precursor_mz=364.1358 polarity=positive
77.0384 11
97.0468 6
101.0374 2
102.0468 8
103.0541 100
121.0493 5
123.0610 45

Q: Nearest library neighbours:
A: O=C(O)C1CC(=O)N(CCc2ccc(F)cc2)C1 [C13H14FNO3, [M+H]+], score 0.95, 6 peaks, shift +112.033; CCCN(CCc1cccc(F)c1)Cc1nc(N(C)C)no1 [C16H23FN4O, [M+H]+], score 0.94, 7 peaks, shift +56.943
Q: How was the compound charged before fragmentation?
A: [M+Na]+
Q: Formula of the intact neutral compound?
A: C17H24FNO3S
Q: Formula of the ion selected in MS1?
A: C17H24FNNaO3S+
Q: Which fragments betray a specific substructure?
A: 77.0384 = phenyl
Q: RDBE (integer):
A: 6
Q: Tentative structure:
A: CC1CCCC(C)N1C(=O)CS(=O)(=O)C(C)c1cccc(F)c1
Q: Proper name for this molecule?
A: 1-(2,6-dimethylpiperidin-1-yl)-2-[1-(3-fluorophenyl)ethanesulfonyl]ethan-1-one
Q: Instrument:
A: Bruker timsTOF Pro 2
Q: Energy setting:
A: 60 eV
Q: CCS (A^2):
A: 185.9
